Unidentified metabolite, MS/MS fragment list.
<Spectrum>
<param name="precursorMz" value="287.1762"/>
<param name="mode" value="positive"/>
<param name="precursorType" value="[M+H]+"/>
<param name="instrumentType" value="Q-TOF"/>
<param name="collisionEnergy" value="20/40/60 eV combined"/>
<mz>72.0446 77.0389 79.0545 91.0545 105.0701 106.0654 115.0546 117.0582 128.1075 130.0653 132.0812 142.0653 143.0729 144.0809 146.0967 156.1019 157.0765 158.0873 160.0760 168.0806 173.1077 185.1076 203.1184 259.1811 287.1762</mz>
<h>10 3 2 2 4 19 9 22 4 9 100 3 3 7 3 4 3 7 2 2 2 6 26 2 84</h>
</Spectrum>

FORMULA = C17H22N2O2
RDBE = 8
GROUPS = lactam, tertiary amine, benzene ring
SMILES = O=C1Nc2ccccc2CCC1N1CCOCC2(CC2)C1
